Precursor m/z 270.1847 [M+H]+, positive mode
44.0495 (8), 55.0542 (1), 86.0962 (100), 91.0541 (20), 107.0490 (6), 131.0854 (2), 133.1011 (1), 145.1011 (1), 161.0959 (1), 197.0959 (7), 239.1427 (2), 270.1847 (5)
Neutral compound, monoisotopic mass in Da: 269.1780. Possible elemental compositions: C8H21F2N7O (-0.5 ppm), C18H23NO (-2.0 ppm), C13H23F4N (+2.8 ppm), C10H25ClFN5 (-3.1 ppm), C11H20FN7 (+3.7 ppm). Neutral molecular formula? C18H23NO. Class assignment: Benzene and substituted derivatives / Diphenylmethanes. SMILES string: CNCCCCOc1ccccc1Cc1ccccc1. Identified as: Bifemelane. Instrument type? Orbitrap ID-X. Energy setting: NCE 30%.
